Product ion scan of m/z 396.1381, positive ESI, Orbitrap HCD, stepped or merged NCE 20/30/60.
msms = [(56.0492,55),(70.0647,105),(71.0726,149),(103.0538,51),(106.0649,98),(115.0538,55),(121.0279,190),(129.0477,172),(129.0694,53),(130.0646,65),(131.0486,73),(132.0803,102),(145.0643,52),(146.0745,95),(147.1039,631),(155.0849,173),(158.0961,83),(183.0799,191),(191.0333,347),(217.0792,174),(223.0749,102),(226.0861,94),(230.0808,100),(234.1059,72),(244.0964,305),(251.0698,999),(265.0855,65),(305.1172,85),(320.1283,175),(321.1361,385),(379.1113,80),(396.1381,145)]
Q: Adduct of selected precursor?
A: [M+H]+
Q: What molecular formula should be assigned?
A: C21H21N3O3S
Q: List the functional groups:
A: benzene ring
Q: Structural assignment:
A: CCC(CC(c1ccccc1)c1c(O)c2ccccc2oc1=O)=NNC(N)=S
